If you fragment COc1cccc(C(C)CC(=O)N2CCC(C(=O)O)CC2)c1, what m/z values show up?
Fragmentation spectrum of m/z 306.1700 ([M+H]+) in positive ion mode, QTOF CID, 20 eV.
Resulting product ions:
112.0761	84	C6H10NO+
130.0867	999	C6H12NO2+
135.0808	358	C9H11O+
149.0959	20	C10H13O+
177.0914	84	C11H13O2+
306.1702	515	C17H24NO4+
